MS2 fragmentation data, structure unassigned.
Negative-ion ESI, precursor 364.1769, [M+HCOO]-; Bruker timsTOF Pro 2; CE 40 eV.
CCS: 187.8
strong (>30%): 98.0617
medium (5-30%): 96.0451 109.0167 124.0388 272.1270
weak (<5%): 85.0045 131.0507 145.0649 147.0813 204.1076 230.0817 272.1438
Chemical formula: C18H25NO4
SMILES: CCOC1CC(O)(CNC(=O)C2CCc3ccc(OC)cc32)C1
